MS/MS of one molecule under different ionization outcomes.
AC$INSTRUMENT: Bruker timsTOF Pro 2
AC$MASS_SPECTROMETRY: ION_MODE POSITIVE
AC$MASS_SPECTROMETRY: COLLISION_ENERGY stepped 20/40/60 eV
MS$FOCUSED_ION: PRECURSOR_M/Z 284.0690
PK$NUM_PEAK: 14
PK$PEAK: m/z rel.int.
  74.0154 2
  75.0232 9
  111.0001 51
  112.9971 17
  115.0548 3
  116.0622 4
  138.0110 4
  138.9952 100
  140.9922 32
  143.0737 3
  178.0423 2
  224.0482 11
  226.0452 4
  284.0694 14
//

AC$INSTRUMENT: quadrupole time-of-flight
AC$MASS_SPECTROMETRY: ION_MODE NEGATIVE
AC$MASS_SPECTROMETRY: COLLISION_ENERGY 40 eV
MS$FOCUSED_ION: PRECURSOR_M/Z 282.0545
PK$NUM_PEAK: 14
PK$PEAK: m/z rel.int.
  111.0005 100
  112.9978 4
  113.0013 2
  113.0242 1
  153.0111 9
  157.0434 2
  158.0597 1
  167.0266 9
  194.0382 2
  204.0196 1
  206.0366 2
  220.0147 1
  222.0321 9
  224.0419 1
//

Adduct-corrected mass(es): 283.0617 from 284.0690 as [M+H]+; 283.0618 from 282.0545 as [M-H]-.
Question: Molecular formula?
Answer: C13H14ClNO4
Question: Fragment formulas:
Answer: from the [M-H]- precursor, 222.0321 C11H9ClNO2-; 111.0005 C6H4Cl-
Question: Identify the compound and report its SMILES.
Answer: COC(=O)C1(NC(=O)c2ccc(Cl)cc2)CCOC1
